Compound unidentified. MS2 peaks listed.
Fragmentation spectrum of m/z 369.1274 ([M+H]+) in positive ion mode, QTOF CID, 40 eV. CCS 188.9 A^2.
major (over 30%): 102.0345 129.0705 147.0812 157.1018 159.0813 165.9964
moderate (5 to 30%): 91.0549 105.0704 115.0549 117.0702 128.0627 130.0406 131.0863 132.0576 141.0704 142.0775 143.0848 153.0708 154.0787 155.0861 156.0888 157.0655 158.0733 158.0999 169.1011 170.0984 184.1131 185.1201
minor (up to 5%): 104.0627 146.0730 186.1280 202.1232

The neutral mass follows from [M+H]+ as 369.1274 - 1.0073 = 368.1201 Da.
Mass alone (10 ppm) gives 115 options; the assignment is C20H20N2O3S, error +1.8 ppm, RDBE 12.
Here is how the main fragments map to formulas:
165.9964 C7H4NO2S+, loss of C13H17NO
159.0813 C11H11O+, loss of C9H10N2O2S
157.1018 C12H13+, loss of C8H8N2O3S
147.0812 C10H11O+, loss of C10H10N2O2S
142.0775 C11H10+, loss of C9H11N2O3S
141.0704 C11H9+, loss of C9H12N2O3S
132.0576 C9H8O+, loss of C11H13N2O2S
129.0705 C10H9+, loss of C10H12N2O3S
102.0345 C7H4N+, loss of C13H17NO3S
Output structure N#Cc1cccc(S(=O)(=O)N2CCC3(CC2)OCCc2ccccc23)c1, formula C20H20N2O3S.
